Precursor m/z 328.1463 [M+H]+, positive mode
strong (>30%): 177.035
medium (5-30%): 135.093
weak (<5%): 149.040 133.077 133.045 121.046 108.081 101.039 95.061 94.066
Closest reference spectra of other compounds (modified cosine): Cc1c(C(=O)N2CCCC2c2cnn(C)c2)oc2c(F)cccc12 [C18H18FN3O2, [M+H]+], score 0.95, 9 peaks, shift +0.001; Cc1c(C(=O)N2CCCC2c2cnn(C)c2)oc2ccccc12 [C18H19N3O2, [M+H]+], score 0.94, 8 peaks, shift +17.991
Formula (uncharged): C18H18FN3O2
Q: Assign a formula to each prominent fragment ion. 177.035 C10H6FO2+, 121.046 C8H6F+
Structure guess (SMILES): Cc1c(C(=O)N2CCCC2c2cnn(C)c2)oc2ccc(F)cc12
Instrument: Bruker timsTOF Pro 2
Collision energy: 40 eV
CCS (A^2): 184.6
